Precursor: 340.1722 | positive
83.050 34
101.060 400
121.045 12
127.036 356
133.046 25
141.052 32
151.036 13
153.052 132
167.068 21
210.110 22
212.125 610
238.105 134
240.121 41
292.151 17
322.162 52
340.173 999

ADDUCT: [M+H]+
NEUTRAL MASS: 339.1646
CANDIDATE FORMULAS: C18H23F2NO3 (+1.0 ppm), C11H23F2N7OS (-1.1 ppm), C15H30ClNO3S (+4.2 ppm), C16H22F5NO (+8.2 ppm); 35 CHNOPSFCl formulas within 10 ppm
FORMULA: C18H23F2NO3
PRECURSOR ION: C18H24F2NO3+
FRAGMENTS: 212.125 C12H16F2N+, 127.036 C7H5F2+, 101.060 C5H9O2+
GROUPS: amide, alcohol, benzene ring, piperidine, aryl fluoride
NAME: (2-{4-[(2,5-difluorophenyl)methyl]piperidine-1-carbonyl}oxolan-2-yl)methanol
SMILES: O=C(N1CCC(Cc2cc(F)ccc2F)CC1)C1(CO)CCCO1
INSTRUMENT: Bruker timsTOF Pro 2
COLLISION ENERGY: stepped 20/40/60 eV
CCS: 179.8
